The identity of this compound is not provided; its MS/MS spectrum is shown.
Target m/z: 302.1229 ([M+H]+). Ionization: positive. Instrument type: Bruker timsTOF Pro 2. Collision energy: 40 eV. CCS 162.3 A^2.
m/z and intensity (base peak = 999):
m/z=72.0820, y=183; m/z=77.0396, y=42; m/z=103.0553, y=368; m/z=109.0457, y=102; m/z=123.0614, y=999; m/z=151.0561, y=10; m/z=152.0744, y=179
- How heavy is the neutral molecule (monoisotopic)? 301.1148
- Formula, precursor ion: C14H21FNO3S+
- Formula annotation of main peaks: 152.0744 C5H14NO2S+; 123.0614 C8H8F+; 72.0820 C4H10N+
- What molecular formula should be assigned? C14H20FNO3S
- Best-matching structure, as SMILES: CC(C)(CNC(=O)CCc1cccc(F)c1)S(C)(=O)=O
